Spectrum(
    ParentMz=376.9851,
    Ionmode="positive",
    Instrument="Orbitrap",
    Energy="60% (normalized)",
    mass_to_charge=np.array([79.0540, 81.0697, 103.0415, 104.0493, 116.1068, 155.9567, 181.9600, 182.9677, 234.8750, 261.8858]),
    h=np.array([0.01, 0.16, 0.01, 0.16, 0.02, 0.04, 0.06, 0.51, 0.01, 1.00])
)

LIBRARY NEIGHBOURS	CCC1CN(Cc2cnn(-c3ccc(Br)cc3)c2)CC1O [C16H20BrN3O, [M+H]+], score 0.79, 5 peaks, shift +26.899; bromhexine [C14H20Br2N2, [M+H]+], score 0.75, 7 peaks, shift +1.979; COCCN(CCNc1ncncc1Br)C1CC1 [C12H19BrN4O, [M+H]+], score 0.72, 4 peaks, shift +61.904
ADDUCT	[M+H]+
NEUTRAL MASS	375.9786
FORMULA	C13H18Br2N2O
FRAGMENTS	261.8858 C7H6Br2N+; 182.9677 C7H6BrN+; 181.9600 C7H5BrN+; 81.0697 C6H9+
CLASS	Phenylmethylamines
SMILES	Nc1c(Br)cc(Br)cc1CNC1CCC(O)CC1
